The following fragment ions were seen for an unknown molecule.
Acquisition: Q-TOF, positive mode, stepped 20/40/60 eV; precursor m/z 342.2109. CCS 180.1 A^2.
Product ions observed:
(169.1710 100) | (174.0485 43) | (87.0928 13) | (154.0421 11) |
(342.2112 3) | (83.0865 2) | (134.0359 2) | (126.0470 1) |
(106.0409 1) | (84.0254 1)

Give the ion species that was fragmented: [M+H]+
Which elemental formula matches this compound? C16H25F2N5O
Which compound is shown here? 4-cyclohexyl-N-[1-(2,2-difluoroethyl)-1H-pyrazol-3-yl]piperazine-1-carboxamide
Please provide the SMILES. O=C(Nc1ccn(CC(F)F)n1)N1CCN(C2CCCCC2)CC1
